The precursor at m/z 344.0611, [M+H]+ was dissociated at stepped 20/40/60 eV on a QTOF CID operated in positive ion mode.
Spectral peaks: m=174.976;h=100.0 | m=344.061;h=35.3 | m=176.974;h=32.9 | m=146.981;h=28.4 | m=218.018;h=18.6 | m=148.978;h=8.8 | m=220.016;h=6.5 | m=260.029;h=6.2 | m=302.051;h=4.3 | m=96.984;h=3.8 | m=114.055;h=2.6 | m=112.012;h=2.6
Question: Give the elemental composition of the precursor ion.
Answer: C14H13ClF2N3O3+
Question: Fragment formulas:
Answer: 302.051 C12H11ClF2N3O2+, 260.029 C11H9ClF2NO2+, 218.018 C9H7ClF2NO+, 174.976 C7H2ClF2O+, 146.981 C6H2ClF2+
Question: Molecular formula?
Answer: C14H12ClF2N3O3
Question: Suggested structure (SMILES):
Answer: Cc1nnc(C2CN(C(=O)c3cc(F)c(Cl)cc3F)CCO2)o1
